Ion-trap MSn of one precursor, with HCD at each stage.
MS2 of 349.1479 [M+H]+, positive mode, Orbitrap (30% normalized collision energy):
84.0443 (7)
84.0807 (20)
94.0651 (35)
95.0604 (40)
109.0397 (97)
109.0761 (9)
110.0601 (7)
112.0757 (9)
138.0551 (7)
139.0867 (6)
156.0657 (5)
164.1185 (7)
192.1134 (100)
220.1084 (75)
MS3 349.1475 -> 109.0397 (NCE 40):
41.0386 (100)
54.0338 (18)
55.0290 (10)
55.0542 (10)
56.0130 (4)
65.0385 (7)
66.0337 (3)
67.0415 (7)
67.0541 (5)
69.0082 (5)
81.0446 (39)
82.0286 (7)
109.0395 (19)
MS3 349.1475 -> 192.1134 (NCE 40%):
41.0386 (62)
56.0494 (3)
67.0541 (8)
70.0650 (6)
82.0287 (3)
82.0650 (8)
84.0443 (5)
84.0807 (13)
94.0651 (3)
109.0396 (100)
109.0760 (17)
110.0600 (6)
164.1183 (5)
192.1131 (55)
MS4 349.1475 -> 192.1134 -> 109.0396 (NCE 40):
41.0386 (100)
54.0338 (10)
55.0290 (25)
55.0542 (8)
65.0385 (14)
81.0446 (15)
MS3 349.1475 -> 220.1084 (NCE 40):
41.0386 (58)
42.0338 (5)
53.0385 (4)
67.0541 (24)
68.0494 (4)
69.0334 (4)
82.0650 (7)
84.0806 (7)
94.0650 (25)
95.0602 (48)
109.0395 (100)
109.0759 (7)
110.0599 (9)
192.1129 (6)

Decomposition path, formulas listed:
C17H19F2N4O2+ -(C12H14F2N2O)-> C5H5N2O+
C17H19F2N4O2+ -(C7H5F2NO)-> C10H14N3O+ -(C5H9N)-> C5H5N2O+
C17H19F2N4O2+ -(C6H5F2N)-> C11H14N3O2+
Question: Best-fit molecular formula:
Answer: C17H18F2N4O2
Question: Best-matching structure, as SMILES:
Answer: O=C(Nc1cc(F)ccc1F)N1CCCC(c2nc(C3CC3)no2)C1
Question: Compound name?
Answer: 3-(3-cyclopropyl-1,2,4-oxadiazol-5-yl)-N-(2,5-difluorophenyl)piperidine-1-carboxamide
